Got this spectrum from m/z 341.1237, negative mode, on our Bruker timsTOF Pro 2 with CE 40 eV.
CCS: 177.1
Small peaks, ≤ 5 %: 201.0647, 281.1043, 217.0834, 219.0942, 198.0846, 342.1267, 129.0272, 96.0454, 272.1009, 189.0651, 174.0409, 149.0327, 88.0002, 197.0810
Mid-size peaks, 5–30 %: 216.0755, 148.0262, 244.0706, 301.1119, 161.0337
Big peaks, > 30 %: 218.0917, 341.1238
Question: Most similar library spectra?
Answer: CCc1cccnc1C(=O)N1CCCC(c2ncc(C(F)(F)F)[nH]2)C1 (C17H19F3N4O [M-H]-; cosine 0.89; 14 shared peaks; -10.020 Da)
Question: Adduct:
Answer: [M-H]-
Question: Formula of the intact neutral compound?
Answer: C15H17F3N4O2
Question: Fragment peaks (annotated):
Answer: 218.0917 C9H11F3N3-; 216.0755 C9H9F3N3-; 148.0262 C5H3F3N2-
Question: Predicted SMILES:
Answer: Cc1nc(C)c(C(=O)N2CCCC(c3ncc(C(F)(F)F)[nH]3)C2)o1
